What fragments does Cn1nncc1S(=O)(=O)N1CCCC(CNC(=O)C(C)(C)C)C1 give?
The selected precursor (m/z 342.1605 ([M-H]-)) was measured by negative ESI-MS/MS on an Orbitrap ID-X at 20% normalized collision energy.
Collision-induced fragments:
[{54.034, 7}(C3H4N-) {82.041, 8}(C3H4N3-) {146.002, 100}(C3H4N3O2S-) {197.165, 61}(C11H21N2O-) {342.160, 88}(C14H24N5O3S-)]
